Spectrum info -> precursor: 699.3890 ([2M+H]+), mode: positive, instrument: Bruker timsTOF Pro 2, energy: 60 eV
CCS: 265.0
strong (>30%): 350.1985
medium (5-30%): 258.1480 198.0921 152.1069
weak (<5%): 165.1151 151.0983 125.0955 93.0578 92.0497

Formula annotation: C20H23N5O. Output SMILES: CCc1nnc2n1CCN(Cc1ccc(OCc3ccccn3)cc1)C2.
